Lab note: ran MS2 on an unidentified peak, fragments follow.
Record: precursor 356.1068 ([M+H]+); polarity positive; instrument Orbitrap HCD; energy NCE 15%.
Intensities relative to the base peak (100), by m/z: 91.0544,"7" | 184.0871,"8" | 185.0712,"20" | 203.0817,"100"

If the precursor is [M+H]+, then M = 356.1068 - 1.0073 = 355.0995 Da.
Got 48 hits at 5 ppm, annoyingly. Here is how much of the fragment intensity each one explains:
C11H17N9OS2 -0.6 ppm, 100%
C18H17N3O3S +1.3 ppm, 100%
C13H12F3N7O2 -2.6 ppm, 100%
C10H21N5O5S2 +3.1 ppm, 100%
Candidates C18H17N3O3S and C11H17N9OS2 share identical fragment coverage; final call C18H17N3O3S (+1.3 ppm, RDBE 12).
Fragment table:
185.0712 C11H9N2O+, loss of C7H9NO2S
184.0871 C11H10N3+, loss of C7H8O3S
91.0544 C7H7+, loss of C11H11N3O3S; benzyl/tropylium
Candidate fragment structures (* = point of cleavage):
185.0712 *C(=O)c1ccn(Cc2ccccc2)n1
Spectrum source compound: Cc1ccc(S(=O)(=O)NC(=O)c2ccn(Cc3ccccc3)n2)cc1, C18H17N3O3S.
